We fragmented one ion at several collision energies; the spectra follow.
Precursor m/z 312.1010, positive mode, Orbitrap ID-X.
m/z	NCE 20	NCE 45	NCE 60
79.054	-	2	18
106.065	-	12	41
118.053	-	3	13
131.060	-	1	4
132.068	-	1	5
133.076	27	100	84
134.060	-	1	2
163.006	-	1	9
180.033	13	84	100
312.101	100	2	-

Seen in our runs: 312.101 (C16H15ClN5+) tops the low-energy scan, 180.033 (C8H7ClN3+) tops the high-energy scan.
1. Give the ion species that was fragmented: [M+H]+
2. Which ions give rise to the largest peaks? 180.033 C8H7ClN3+; 133.076 C8H9N2+; 118.053 C7H6N2+; 106.065 C7H8N+
3. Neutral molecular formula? C16H14ClN5
4. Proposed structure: Clc1ccc2ncnc(N3C4CCC3c3cn[nH]c3C4)c2c1
